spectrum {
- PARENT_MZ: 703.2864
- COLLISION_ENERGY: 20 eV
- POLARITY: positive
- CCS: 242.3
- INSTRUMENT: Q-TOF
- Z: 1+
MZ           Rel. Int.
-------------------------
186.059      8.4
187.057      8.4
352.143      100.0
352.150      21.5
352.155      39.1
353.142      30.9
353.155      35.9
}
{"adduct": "[2M+H]+", "neutral_mass": "351.1383", "formula": "C20H18FN3O2"}
